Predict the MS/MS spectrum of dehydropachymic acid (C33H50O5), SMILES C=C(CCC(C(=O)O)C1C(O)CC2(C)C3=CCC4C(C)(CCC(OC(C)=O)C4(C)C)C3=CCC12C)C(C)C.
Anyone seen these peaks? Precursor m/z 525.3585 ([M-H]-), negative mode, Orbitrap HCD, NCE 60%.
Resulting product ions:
30-100%:
59.013 [C2H3O2-]
5-30%:
465.336 [C31H45O3-]	525.357 [C33H49O5-]
0-5%:
355.226 [C23H31O3-]	463.321 [C31H43O3-]
